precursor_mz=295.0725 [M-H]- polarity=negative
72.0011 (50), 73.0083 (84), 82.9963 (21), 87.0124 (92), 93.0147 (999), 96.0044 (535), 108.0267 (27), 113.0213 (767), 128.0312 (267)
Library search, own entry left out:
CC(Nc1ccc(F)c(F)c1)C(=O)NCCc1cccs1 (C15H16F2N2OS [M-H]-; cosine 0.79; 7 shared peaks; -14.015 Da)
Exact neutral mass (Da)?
296.0795
Formula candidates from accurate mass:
C14H14F2N2OS (+1.0 ppm), C10H17ClF4O3 (-1.5 ppm), C9H12N8O2S (-2.1 ppm), C10H13N6O3P (+3.7 ppm), C9H9FN8O3 (+5.4 ppm); 50 CHNOPSFCl formulas within 10 ppm
Anyone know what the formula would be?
C14H14F2N2OS
Any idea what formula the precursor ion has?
C14H13F2N2OS-
Suggested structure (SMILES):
O=C(CNc1cc(F)cc(F)c1)NCCc1cccs1
Which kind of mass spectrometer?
Bruker timsTOF Pro 2
Energy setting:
60 eV
Collision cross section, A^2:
169.8
